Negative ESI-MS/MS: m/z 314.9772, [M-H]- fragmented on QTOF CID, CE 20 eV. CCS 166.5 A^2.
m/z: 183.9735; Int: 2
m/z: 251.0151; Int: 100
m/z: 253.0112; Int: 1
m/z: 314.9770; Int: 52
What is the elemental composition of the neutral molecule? C12H10Cl2N2O2S
Which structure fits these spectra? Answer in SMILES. c1(S(=O)(=O)Nc2cc(C)ccn2)ccc(Cl)c(Cl)c1
